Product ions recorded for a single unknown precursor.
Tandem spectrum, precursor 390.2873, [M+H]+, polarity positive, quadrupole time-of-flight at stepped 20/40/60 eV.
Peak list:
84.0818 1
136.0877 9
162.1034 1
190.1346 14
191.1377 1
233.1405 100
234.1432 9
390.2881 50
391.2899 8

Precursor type [M+H]+; M(neutral) = 390.2873 - 1.0073 = 389.2800 Da.
Candidates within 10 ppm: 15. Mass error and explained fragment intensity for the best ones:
C18H36FN5O3 -0.5 ppm, 89%
C19H40N3O3P -1.8 ppm, 72%
C21H35N5O2 +2.4 ppm, 89%
C16H36ClN9 +4.6 ppm, 71%
C19H34F3N5 +8.7 ppm, 78%
Equal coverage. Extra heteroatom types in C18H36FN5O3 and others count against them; C21H35N5O2 stands (+2.4 ppm, RDBE 7).
Sub-formulas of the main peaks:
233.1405 C12H17N4O+, loss of C9H19NO
190.1346 C11H16N3+, loss of C10H20N2O2
136.0877 C7H10N3+, loss of C14H26N2O2
Substructure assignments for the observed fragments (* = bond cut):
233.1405 *C(=O)NC1CCN(c2cc(C)nc(C)n2)CC1
190.1346 *C1CCN(c2cc(C)nc(C)n2)CC1
Taken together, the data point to Cc1cc(N2CCC(NC(=O)N3CCC(OCC(C)C)CC3)CC2)nc(C)n1 (C21H35N5O2).
